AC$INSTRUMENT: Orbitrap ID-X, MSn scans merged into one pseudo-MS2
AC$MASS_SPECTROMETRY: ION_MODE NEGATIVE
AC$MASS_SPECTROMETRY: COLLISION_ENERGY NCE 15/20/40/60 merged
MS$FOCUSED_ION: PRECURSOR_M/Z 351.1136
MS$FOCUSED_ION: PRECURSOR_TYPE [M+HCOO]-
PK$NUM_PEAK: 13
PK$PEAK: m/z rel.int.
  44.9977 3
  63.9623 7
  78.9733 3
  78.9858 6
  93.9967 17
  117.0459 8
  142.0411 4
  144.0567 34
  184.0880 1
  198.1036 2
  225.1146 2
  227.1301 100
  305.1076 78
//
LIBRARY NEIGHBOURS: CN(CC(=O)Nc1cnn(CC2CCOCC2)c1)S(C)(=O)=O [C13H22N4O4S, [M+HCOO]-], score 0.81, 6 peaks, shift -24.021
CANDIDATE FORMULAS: C14H15F5N2 (-0.5 ppm), C22H14N2 (-1.0 ppm), C14H18N4O2S (+1.1 ppm), C9H21F3N4S2 (-1.9 ppm); 21 CHNOPSFCl formulas within 5 ppm
FORMULA: C14H18N4O2S
FRAGMENTS: 305.1076 C14H17N4O2S-; 227.1301 C13H15N4-; 144.0567 C8H6N3-; 93.9967 CH4NO2S-; 63.9623 O2S-
SMILES: CS(=O)(=O)N1CCC(CNc2ncnc3ccccc23)C1
